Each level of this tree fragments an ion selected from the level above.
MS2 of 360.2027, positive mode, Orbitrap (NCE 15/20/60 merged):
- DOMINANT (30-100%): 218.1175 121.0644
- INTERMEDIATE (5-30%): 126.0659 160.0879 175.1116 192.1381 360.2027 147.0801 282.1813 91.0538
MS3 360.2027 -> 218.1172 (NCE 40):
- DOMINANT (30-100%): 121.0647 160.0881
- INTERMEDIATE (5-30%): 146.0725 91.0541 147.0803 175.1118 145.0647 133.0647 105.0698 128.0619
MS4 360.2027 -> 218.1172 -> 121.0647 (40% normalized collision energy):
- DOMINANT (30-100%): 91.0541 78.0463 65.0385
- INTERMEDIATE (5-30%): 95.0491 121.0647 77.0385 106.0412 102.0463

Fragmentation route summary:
C18H26N5O3+ -(C5H10N4O)-> C13H16NO2+ -(C5H7NO)-> C8H9O+
ADDUCT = [M+H]+
FORMULA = C18H25N5O3
SMILES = COc1cccc(C2CCN(C(=O)NCc3nc(N(C)C)no3)CC2)c1
